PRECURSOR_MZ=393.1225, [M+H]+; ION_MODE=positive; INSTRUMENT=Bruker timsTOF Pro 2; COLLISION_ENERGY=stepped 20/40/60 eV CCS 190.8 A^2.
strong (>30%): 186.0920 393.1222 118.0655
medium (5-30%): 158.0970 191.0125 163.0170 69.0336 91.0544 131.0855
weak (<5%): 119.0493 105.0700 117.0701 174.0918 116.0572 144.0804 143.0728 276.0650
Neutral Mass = 392.1148
Precursor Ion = C20H17F4N2O2+
Fragments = 163.0170 C7H3F4+; 118.0655 C8H8N+; 91.0544 C7H7+
Formula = C20H16F4N2O2
Groups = amide; benzene ring; trifluoromethyl; aryl fluoride
Smiles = O=C(NCCc1coc(-c2ccc(C)cc2)n1)c1ccc(C(F)(F)F)c(F)c1
